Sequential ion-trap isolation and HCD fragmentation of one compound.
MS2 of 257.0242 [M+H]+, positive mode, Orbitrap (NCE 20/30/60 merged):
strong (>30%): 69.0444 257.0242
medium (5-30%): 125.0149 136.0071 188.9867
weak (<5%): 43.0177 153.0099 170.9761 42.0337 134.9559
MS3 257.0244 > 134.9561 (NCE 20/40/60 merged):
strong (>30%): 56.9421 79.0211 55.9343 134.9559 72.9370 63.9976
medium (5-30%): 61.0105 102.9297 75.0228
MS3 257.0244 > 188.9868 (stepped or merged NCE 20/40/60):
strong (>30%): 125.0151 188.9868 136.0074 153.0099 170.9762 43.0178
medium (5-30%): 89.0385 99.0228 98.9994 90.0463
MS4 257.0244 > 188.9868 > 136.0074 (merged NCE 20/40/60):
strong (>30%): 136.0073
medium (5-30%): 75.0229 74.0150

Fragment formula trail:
C11H11Cl2N2O+ -(C3H4N2)-> C8H7Cl2O+ -(ClH2O)-> C8H5Cl+
Neutral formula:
C11H10Cl2N2O
2D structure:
OC(Cn1ccnc1)c1ccc(Cl)cc1Cl
